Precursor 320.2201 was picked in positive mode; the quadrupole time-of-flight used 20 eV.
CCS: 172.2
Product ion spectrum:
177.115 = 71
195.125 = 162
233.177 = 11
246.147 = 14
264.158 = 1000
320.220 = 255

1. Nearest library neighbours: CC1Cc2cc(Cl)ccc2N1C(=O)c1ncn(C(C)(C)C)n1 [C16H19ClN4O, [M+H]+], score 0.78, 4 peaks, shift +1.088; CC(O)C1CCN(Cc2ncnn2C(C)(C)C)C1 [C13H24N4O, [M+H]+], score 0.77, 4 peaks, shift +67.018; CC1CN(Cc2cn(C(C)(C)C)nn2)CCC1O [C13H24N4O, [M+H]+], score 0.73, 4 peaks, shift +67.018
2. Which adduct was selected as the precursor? [M+H]+
3. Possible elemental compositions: C15H25N7O (+2.4 ppm), C14H30ClN5O (-3.3 ppm), C15H33N3S2 (+3.9 ppm), C17H34ClNS (+8.7 ppm); 14 CHNOPSFCl formulas within 10 ppm
4. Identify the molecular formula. C15H25N7O
5. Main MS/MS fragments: 264.158 C11H18N7O+; 195.125 C9H15N4O+; 177.115 C9H13N4+
6. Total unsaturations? 7
7. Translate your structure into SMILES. CC(C)(C)n1ncnc1CN1CCCC(O)(Cn2ccnn2)C1
